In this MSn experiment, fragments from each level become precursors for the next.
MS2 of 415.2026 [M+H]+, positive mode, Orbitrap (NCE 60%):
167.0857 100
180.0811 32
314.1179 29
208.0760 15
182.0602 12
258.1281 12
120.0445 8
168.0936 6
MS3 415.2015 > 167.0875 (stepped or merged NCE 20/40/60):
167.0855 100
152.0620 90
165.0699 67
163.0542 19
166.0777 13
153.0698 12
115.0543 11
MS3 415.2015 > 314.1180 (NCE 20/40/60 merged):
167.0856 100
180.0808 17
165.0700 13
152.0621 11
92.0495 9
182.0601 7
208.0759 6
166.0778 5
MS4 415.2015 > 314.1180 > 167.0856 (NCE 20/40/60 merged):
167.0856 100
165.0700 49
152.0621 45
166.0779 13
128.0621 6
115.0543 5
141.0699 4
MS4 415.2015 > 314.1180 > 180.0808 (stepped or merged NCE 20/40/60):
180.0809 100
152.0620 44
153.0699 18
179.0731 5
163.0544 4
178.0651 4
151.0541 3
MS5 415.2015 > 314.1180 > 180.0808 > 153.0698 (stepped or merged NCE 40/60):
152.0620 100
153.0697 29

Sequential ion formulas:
C26H27N2O3+ -(C5H11NO)-> C21H16NO2+ -(C8H5NO2)-> C13H11+
C26H27N2O3+ -(C5H11NO)-> C21H16NO2+ -(C8H6O2)-> C13H10N+ -(CHN)-> C12H9+
FORMULA: C26H26N2O3
SMILES: c1c(NC(=O)C(c2ccccc2)c2ccccc2)cccc1C(=O)NCC1CCCO1
